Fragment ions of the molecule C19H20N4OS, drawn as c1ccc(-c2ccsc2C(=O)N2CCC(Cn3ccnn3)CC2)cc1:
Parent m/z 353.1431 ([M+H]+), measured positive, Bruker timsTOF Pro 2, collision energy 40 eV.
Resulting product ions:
187.0220 100
159.0268 17
115.0546 14
